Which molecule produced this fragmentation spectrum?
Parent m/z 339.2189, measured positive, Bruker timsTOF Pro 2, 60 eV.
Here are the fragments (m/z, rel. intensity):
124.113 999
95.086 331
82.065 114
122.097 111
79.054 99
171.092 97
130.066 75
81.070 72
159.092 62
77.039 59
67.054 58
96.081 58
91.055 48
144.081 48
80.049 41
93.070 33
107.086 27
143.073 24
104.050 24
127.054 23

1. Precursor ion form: [M+H]+
2. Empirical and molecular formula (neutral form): C20H26N4O
3. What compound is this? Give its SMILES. O=C(NCCc1ccnn1-c1ccccc1)C12CCCCC1NCC2
